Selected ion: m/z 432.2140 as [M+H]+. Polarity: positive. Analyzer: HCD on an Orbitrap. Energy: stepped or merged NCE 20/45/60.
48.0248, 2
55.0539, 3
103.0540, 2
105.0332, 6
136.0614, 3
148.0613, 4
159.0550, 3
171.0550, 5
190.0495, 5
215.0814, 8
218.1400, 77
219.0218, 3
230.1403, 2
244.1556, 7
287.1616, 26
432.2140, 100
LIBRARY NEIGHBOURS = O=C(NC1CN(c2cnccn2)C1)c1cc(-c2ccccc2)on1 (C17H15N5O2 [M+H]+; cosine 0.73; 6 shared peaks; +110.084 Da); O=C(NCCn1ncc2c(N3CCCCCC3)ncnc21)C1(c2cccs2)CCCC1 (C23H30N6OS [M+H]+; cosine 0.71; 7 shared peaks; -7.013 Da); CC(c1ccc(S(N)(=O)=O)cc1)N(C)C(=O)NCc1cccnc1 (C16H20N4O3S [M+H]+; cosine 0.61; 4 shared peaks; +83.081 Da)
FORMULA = C23H25N7O2
RDBE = 15
GROUPS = amide; benzene ring; pyrazole; pyrimidine
SMILES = O=C(NCCn1ncc2c(N3CCCCCC3)ncnc21)c1cc(-c2ccccc2)on1
